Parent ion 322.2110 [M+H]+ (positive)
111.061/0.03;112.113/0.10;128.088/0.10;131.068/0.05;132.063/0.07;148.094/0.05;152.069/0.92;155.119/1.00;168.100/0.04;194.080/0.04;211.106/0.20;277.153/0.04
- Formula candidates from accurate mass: C10H24FN9O2 (+0.1 ppm), C15H26F3N3O (+2.9 ppm), C13H23N9O (+3.6 ppm), C17H27N3O3 (-4.7 ppm), C14H28FN3O4 (-8.3 ppm); 16 CHNOPSFCl formulas within 10 ppm
- Best-fit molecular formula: C15H26F3N3O
- Note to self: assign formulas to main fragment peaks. 211.106 C8H14F3N2O+, 155.119 C8H15N2O+, 152.069 C6H9F3N+, 148.094 C7H12F2N+, 132.063 C6H8F2N+, 131.068 C7H9F2+, 128.088 C7H11FN+, 112.113 C7H14N+
- Deduced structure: CN(C)C1CCC(NC(=O)N2CCC(C(F)(F)F)C2(C)C)C1
- Common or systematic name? N-[3-(dimethylamino)cyclopentyl]-2,2-dimethyl-3-(trifluoromethyl)pyrrolidine-1-carboxamide
- Instrument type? Bruker timsTOF Pro 2
- CE: 40 eV
- Collision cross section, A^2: 172.2
